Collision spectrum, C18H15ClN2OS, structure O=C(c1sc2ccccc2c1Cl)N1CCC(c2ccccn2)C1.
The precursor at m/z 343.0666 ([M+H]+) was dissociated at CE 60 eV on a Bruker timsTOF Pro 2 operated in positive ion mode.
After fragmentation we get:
strong (>30%): 123.000 166.972 194.967
medium (5-30%): 132.003
weak (<5%): 117.058
Collision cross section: 175.3
